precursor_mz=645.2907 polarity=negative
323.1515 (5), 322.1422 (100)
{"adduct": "[2M-H]-", "formula": "C16H17N7O", "fragments": "322.1422 C16H16N7O-", "instrument": "Bruker timsTOF Pro 2", "collision_energy": "40 eV", "ccs": "250.1"}
